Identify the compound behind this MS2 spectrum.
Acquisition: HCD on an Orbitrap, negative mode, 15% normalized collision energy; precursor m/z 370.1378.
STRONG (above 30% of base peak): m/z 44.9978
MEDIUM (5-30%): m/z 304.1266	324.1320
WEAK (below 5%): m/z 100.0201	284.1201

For [M+HCOO]- the neutral molecule weighs 370.1378 - 44.9982 = 325.1396.
Mass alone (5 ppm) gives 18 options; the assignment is C16H18F3N3O, error -1.8 ppm, RDBE 8.
Candidate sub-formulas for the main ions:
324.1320 C16H17F3N3O-, loss of formic acid from the adduct (CH2O2)
304.1266 C16H16F2N3O-, loss of CH3FO2
284.1201 C16H15FN3O-, loss of CH4F2O2
100.0201 C4H3FNO-, loss of C13H16F2N2O2
These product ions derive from Cn1nccc1-c1ccc(CCNC(=O)CCC(F)(F)F)cc1, molecular formula C16H18F3N3O.
Remember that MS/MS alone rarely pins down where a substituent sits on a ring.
